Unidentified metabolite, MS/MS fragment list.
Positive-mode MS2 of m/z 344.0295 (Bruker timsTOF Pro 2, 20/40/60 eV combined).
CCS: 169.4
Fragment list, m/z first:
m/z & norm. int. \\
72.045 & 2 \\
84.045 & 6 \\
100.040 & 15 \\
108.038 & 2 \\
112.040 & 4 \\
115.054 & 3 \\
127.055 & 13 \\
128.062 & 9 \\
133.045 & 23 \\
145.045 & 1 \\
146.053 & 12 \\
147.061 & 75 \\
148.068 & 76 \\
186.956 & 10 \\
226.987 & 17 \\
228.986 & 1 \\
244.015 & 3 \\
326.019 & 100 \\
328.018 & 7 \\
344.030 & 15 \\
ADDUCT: [M+H]+
FORMULA: C14H15BrFNO3
SMILES: O=C(O)CCC(=O)N1CCCC1c1cc(F)cc(Br)c1
